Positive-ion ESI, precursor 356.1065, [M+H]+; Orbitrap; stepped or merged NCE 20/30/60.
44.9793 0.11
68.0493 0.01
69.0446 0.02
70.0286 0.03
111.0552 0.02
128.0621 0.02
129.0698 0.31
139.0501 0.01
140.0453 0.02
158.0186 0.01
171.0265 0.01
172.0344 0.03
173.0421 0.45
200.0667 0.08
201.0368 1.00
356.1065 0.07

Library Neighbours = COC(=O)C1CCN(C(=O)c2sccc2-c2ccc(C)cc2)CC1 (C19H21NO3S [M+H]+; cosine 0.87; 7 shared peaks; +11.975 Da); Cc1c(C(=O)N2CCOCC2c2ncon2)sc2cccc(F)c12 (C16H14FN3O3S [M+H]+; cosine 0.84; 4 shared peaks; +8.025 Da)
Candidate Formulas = C18H17N3O3S (+0.5 ppm), C8H21ClF2N5O4P (+1.3 ppm), C11H11F6N7 (+3.4 ppm), C16H22NO4PS (-4.2 ppm); 49 CHNOPSFCl formulas within 5 ppm
Formula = C18H17N3O3S
Fragments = 201.0368 C12H9OS+; 173.0421 C11H9S+; 172.0344 C11H8S+
Smiles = Cc1ccc(-c2ccsc2C(=O)N2CCN3C(=O)NC(=O)C3C2)cc1
